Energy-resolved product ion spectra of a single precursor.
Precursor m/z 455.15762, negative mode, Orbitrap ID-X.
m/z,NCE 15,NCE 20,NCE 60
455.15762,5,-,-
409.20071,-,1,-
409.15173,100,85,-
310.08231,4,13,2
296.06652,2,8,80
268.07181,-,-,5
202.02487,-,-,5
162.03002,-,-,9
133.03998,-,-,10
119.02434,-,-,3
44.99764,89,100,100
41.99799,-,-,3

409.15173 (C21H21N4O5-) rules the low-energy spectrum, and 44.99764 (CHO2-) rules the high-energy one.
{"adduct": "[M+HCOO]-", "fragments": "409.15173 C21H21N4O5-; 310.08231 C16H12N3O4-; 296.06652 C15H10N3O4-; 44.99764 CHO2-", "formula": "C21H22N4O5", "smiles": "CC(C)(C)NC(=O)Cn1c(=O)n(Cc2ccc3c(c2)OCO3)c(=O)c2ncccc21"}
